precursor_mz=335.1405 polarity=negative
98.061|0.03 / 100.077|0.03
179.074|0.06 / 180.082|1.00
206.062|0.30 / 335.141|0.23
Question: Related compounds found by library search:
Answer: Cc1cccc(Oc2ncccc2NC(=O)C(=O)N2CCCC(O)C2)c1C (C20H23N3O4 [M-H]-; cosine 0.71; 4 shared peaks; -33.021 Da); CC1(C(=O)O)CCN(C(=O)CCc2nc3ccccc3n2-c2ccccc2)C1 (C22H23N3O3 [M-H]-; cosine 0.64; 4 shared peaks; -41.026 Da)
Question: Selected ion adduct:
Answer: [M-H]-
Question: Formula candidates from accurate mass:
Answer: C13H20N8OS (-0.9 ppm), C20H20N2O3 (+1.1 ppm), C14H26Cl2N4O (-1.8 ppm), C15H20F4N2O2 (+5.0 ppm); 53 CHNOPSFCl formulas within 10 ppm
Question: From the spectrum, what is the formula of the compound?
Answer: C20H20N2O3
Question: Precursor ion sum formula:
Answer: C20H19N2O3-
Question: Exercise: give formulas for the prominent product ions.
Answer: 206.062 C14H8NO-; 180.082 C13H10N-; 179.074 C13H9N-
Question: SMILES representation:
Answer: O=C(Nc1ccc2c(c1)Cc1ccccc1-2)C(=O)N1CCCC1CO
Question: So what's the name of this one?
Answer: N-(9H-fluoren-2-yl)-2-[2-(hydroxymethyl)pyrrolidin-1-yl]-2-oxoacetamide
Question: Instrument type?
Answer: Bruker timsTOF Pro 2
Question: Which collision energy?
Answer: stepped 20/40/60 eV
Question: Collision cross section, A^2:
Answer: 189.4
